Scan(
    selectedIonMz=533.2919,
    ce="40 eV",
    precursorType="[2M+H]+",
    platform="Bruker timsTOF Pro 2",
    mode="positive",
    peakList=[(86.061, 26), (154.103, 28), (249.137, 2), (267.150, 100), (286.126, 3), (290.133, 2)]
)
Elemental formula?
C14H19FN2O2
Any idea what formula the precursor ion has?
C28H39F2N4O4+
Structural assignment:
CC(Cc1ccccc1F)NC(=O)C1CC(O)CN1
